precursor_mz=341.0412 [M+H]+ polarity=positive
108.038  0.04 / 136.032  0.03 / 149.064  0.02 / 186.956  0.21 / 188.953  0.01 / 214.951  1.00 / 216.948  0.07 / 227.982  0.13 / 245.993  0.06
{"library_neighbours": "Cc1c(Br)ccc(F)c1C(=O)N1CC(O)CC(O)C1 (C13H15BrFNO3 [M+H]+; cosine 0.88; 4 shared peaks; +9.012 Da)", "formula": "C13H14BrFN4O", "fragments": "227.982 C9H8BrFN+, 214.951 C8H5BrFO+, 186.956 C7H5BrF+", "smiles": "Cc1c(Br)ccc(F)c1C(=O)N(C)Cc1cn(C)nn1", "name": "3-bromo-6-fluoro-N,2-dimethyl-N-[(1-methyl-1H-1,2,3-triazol-4-yl)methyl]benzamide", "instrument": "Bruker timsTOF Pro 2", "collision_energy": "40 eV", "ccs": "167.7"}
